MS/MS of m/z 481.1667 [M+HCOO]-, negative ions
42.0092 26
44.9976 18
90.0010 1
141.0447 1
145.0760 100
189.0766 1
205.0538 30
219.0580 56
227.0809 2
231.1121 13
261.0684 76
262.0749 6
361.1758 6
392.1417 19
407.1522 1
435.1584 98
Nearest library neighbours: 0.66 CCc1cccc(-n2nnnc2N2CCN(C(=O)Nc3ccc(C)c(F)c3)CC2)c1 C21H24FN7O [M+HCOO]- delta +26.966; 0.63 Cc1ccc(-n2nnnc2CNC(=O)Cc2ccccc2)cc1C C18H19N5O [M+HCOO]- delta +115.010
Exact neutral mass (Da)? 436.1681
Neutral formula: C22H24N6O2S
Degrees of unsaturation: 14
In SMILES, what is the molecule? CCc1ccccc1-n1nnnc1SCC(=O)NCCc1c[nH]c2cc(OC)ccc12
Name: 2-[1-(2-ethylphenyl)tetrazol-5-yl]sulfanyl-N-[2-(6-methoxy-1H-indol-3-yl)ethyl]acetamide
Which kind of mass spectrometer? Orbitrap ID-X
Which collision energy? 15% (normalized)
